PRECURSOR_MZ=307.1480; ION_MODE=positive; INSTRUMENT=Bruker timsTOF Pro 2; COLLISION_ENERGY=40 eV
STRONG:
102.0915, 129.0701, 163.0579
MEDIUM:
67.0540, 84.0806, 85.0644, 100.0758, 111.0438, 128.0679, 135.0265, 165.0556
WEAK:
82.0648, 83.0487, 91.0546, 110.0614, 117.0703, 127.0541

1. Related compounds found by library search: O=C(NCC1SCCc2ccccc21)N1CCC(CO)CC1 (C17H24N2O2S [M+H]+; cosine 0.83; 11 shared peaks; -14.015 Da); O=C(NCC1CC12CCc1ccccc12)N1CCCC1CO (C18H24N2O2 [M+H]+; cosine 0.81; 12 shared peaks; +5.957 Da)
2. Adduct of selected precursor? [M+H]+
3. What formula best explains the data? C16H22N2O2S
4. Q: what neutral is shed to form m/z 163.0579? C6H12N2O2
5. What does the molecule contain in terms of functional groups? alcohol, urea, thioether, benzene ring, pyrrolidine
6. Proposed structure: O=C(NCC1SCCc2ccccc21)N1CCCC1CO
